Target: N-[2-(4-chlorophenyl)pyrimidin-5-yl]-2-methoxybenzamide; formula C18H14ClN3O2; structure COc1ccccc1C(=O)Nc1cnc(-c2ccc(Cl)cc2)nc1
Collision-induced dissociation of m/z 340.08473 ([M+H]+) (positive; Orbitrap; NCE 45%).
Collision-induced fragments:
121.02800|2; 135.04358|100; 188.05766|2; 205.03990|3; 207.03180|8
232.02712|4; 325.06128|6; 340.08435|9
